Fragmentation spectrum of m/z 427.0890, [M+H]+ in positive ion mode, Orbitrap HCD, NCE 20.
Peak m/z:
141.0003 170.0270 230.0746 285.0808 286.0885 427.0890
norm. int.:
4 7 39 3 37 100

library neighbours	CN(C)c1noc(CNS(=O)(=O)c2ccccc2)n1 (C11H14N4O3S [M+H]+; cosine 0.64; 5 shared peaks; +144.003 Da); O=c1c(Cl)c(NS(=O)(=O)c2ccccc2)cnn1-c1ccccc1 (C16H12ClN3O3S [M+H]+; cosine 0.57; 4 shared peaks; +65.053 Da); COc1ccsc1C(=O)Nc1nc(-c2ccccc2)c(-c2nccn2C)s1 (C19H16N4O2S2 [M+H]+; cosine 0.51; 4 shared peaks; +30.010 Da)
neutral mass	426.0820
formula	C20H18N4O3S2
precursor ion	C20H19N4O3S2+
smiles	CCc1nc(-c2cccc(-c3noc(CNS(=O)(=O)c4ccccc4)n3)c2)cs1
name	N-({3-[3-(2-ETHYL-1,3-THIAZOL-4-YL)PHENYL]-1,2,4-OXADIAZOL-5-YL}METHYL)BENZENESULFONAMIDE
